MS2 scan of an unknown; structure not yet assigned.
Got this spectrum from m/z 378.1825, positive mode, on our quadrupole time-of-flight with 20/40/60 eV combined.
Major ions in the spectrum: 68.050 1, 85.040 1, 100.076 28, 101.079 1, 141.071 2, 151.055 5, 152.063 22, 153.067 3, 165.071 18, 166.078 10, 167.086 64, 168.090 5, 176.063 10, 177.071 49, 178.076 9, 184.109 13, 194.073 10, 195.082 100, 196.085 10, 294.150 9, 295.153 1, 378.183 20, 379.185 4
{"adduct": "[M+H]+", "formula": "C22H23N3O3", "smiles": "COC1CC(c2nnc(C)o2)N(C(=O)C2CC2c2ccc3ccccc3c2)C1"}
